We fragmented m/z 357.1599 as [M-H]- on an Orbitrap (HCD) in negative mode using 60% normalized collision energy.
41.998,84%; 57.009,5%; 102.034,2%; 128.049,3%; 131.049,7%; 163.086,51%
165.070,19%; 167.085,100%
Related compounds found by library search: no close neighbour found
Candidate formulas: C13H28F2N4OS2 (-0.2 ppm), C15H32ClFN2S2 (-2.2 ppm), C23H22N2O2 (-2.7 ppm), C16H27N2O5P (+4.0 ppm); 32 CHNOPSFCl formulas within 5 ppm
Molecular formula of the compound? C23H22N2O2
Substructure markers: 41.998 = cyanate
What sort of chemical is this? Benzene and substituted derivatives / Diphenylmethanes
Predicted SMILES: O=C(CCc1ccccc1)NNC(=O)C(c1ccccc1)c1ccccc1
